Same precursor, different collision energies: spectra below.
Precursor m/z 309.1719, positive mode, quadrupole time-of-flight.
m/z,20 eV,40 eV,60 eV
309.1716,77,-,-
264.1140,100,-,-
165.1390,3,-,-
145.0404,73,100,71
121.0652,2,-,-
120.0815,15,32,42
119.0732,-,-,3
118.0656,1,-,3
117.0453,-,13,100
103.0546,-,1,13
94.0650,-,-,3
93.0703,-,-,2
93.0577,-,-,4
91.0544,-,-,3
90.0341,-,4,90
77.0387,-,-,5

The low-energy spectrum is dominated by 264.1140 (C16H14N3O+), the high-energy spectrum by 117.0453 (C7H5N2+).
adduct: [M+H]+
formula: C18H20N4O
smiles: CN(C)CCc1ccc(NC(=O)c2cccc3cn[nH]c23)cc1
